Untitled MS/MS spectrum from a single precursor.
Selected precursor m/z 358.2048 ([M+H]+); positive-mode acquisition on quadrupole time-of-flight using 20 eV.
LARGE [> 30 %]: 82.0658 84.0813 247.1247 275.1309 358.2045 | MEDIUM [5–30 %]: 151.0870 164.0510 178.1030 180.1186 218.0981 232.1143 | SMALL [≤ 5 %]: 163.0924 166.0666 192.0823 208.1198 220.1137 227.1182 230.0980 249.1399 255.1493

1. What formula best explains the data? C19H24FN5O
2. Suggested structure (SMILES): CC1CCN(C(=O)c2cn(C3CCNCC3)nn2)C1c1cccc(F)c1
3. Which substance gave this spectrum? 4-{4-[2-(3-fluorophenyl)-3-methylpyrrolidine-1-carbonyl]-1H-1,2,3-triazol-1-yl}piperidine
